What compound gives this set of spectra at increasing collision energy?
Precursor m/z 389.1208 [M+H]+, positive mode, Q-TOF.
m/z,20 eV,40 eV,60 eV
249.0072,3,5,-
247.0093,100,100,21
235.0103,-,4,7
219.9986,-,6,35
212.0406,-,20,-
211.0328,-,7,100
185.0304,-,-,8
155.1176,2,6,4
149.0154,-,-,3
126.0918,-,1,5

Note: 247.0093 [C12H8ClN2S+] is the top peak at low CE, replaced by 211.0328 [C12H7N2S+] once the energy is high.
Question: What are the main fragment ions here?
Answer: 247.0093 C12H8ClN2S+, 212.0406 C12H8N2S+, 211.0328 C12H7N2S+
Question: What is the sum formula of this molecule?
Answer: C19H21ClN4OS
Question: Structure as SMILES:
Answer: NC(=O)CC1CCCN(Cc2c(-c3ccc(Cl)cc3)nc3sccn23)C1
